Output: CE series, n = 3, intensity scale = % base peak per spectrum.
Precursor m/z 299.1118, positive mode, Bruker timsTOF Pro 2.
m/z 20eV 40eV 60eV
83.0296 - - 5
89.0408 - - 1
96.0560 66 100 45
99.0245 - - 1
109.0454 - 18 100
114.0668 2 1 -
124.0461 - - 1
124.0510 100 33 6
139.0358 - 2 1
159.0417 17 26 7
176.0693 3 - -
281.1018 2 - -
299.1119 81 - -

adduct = [M+H]+
formula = C13H13F3N4O
smiles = O=C(Cc1nc(C)n[nH]1)NC(c1ccccc1)C(F)(F)F
